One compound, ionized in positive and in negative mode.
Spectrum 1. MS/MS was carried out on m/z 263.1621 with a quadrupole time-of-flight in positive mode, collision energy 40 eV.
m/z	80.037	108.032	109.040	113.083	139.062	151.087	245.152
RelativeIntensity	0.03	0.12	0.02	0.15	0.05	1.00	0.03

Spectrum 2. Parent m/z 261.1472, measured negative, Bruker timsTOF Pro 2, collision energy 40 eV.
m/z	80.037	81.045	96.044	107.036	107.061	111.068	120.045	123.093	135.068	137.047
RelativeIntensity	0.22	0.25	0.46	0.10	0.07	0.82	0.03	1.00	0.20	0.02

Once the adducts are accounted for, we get 262.1548 from 263.1621 as [M+H]+; 262.1545 from 261.1472 as [M-H]-.
Question: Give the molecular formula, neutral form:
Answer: C12H18N6O
Question: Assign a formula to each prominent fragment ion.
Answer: from the [M+H]+ precursor, 245.152 C12H17N6+, 151.087 C8H11N2O+, 139.062 C5H7N4O+, 113.083 C4H9N4+
Question: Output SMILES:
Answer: Cc1nc(NC(=O)c2cc(CC(C)C)n[nH]2)n(C)n1
